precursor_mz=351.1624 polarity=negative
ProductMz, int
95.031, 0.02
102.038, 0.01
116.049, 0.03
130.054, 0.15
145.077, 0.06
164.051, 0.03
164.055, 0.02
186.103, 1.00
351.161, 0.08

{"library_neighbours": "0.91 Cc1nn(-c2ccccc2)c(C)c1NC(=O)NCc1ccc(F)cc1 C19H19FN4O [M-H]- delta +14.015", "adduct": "[M-H]-", "formula": "C20H21FN4O", "rdbe": "12", "smiles": "Cc1nn(-c2ccccc2)c(C)c1NC(=O)NC(C)c1ccc(F)cc1", "instrument": "Bruker timsTOF Pro 2", "collision_energy": "stepped 20/40/60 eV", "ccs": "193.7"}
